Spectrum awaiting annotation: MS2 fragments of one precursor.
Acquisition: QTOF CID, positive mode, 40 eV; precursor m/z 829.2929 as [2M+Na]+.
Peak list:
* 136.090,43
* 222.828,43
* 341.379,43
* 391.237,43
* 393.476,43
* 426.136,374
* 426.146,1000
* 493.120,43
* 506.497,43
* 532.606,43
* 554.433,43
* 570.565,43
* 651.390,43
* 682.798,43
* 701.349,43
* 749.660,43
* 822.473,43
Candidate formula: C23H21N3O4
SMILES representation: Cc1ccc2c(=O)cc(C(=O)Nc3c(C)n(C)n(-c4ccccc4)c3=O)oc2c1C
